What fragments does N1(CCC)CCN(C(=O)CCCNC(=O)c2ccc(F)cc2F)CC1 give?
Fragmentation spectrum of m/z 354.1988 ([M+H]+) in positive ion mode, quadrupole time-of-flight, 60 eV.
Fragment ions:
strong (>30%): 141.016
medium (5-30%): 113.021 129.139
weak (<5%): 127.124 86.097 98.097
